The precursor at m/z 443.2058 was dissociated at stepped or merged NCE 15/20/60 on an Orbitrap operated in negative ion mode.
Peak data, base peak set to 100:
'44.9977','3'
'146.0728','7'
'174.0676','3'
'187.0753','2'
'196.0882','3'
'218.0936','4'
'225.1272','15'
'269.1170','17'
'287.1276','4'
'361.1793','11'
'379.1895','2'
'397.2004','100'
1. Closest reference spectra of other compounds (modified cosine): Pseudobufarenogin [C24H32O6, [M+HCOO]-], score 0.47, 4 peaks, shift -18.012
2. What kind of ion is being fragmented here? [M+HCOO]-
3. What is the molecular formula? C24H30O5
4. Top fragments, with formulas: 397.2004 C24H29O5-; 361.1793 C24H25O3-; 269.1170 C17H17O3-; 225.1272 C16H17O-; 146.0728 C10H10O-
5. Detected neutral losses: CH2O2 (formic acid from the adduct) to 397.2004
6. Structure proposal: CC#CCC(C)C(O)C=CC1C(O)CC2Oc3c(CCCC(=O)O)cccc3C21
7. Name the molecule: beraprost
